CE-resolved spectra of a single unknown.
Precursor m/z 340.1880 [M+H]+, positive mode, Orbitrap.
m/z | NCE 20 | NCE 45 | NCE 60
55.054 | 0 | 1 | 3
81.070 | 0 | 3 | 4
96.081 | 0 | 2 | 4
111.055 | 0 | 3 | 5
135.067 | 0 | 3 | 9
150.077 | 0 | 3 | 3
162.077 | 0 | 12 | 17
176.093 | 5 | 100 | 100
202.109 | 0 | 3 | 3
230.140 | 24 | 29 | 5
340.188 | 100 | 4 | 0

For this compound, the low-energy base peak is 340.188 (C17H22N7O+) and the high-energy base peak is 176.093 (C8H10N5+).
{"fragments": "230.140 C12H16N5+; 176.093 C8H10N5+; 162.077 C7H8N5+", "formula": "C17H21N7O", "smiles": "c1cc(N2CCCC(COc3ncc(C)cn3)C2)nn2c(C)nnc12"}
